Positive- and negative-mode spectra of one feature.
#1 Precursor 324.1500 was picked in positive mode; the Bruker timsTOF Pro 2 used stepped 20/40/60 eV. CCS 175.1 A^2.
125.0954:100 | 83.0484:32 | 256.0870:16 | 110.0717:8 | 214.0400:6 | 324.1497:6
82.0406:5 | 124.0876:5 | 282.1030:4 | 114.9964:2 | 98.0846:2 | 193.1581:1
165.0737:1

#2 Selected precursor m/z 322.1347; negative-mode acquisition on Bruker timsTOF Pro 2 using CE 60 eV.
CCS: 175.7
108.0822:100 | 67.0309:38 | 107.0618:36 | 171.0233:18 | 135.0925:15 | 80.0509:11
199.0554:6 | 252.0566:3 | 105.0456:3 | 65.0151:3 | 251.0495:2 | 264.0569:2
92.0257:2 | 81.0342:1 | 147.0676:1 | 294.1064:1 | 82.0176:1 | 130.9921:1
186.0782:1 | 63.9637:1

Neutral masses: 323.1427 from 324.1500 as [M+H]+; 323.1420 from 322.1347 as [M-H]-.
FORMULA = C14H21N5O2S
FRAGMENTS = from the [M-H]- precursor, 171.0233 C6H7N2O2S-; 135.0925 C8H11N2-; 107.0618 C6H7N2-; 80.0509 C5H6N-; 67.0309 C3H3N2-
SMILES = CC(C)n1cc(NS(=O)(=O)c2ccnn2CC2CCC2)cn1
NAME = 1-(cyclobutylmethyl)-N-[1-(propan-2-yl)-1H-pyrazol-4-yl]-1H-pyrazole-5-sulfonamide
